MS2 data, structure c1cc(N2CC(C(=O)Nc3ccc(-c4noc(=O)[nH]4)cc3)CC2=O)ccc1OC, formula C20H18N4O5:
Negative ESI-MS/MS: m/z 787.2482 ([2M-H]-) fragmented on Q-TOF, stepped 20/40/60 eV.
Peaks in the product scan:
- > 30 %: 393.121
- 5–30 %: 214.062, 350.114, 215.050
- ≤ 5 %: 787.248, 349.130
Collision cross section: 219.6
